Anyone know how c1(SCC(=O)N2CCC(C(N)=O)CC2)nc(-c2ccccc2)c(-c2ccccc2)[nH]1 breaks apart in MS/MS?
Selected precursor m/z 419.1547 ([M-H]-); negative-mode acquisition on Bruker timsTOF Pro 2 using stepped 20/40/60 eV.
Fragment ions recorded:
n	ProductMz	rel. int.
1	419.155	1.00
2	291.060	0.76
3	263.065	0.42
4	250.057	0.72
5	249.050	0.61
6	219.093	0.02
7	217.077	0.10
8	147.015	0.02
